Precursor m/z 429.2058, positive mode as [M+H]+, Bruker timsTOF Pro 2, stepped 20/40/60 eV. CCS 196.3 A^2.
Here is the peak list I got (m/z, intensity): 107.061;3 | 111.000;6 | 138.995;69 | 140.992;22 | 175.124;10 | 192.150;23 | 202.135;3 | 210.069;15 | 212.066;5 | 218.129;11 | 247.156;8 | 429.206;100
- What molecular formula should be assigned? C23H29ClN4O2
- Groups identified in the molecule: amide, aniline nitrogen, benzene ring, pyridine, piperidine, aryl chloride
- Assigned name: 2-[(2-chlorophenyl)formamido]-3-methyl-N-{[1-(pyridin-4-yl)piperidin-4-yl]methyl}butanamide
- Canonical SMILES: CC(C)C(NC(=O)c1ccccc1Cl)C(=O)NCC1CCN(c2ccncc2)CC1
